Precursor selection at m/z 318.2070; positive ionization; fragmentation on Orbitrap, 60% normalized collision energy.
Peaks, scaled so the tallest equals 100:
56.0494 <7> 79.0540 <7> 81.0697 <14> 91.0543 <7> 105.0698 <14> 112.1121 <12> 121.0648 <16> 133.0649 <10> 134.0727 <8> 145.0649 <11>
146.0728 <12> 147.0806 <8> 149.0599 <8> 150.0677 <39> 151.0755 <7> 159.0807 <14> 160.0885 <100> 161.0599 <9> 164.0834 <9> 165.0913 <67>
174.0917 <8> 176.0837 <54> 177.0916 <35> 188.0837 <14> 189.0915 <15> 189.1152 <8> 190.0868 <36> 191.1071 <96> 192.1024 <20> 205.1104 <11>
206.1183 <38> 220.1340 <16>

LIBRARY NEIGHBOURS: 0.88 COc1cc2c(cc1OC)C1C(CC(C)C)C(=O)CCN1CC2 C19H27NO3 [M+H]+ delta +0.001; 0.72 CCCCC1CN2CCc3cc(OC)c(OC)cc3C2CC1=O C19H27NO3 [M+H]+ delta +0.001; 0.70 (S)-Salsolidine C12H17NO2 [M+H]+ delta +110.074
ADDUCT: [M+H]+
FORMULA: C19H27NO3
DIAGNOSTIC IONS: 121.0648 = methoxybenzyl
CLASS: Tetrahydroisoquinolines
SMILES: COc1cc2c(cc1OC)CCN1CC(CC(C)C)C(=O)CC21
